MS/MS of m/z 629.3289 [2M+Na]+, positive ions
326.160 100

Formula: C15H21N5O2
Rdbe: 8
Instrument: Bruker timsTOF Pro 2
Collision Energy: 40 eV
Ccs: 239.7
